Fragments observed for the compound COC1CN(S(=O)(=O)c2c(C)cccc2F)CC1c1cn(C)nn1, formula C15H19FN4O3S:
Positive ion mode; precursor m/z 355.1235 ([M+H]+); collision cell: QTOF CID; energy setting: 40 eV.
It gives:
(80.0500, 222) = C5H6N+
(93.0583, 106)
(94.0657, 398)
(105.0577, 49)
(106.0653, 76)
(107.0609, 609) = C6H7N2+
(109.0456, 300) = C7H6F+
(121.0766, 999)
(137.0517, 72)
(140.0827, 63)
(149.0829, 338)
(173.0075, 212) = C7H6FO2S+
